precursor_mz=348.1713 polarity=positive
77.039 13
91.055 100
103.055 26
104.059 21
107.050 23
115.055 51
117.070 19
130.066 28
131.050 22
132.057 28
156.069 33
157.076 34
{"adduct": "[M+H]+", "formula": "C21H21N3O2", "diagnostic_ions": "77.039 = phenyl", "rdbe": "13", "groups": "amide; methoxy; benzene ring; imidazole", "smiles": "COc1cccc(C2(C(=O)NCc3nccn3-c3ccccc3)CC2)c1", "instrument": "Bruker timsTOF Pro 2", "collision_energy": "60 eV", "ccs": "187.0"}
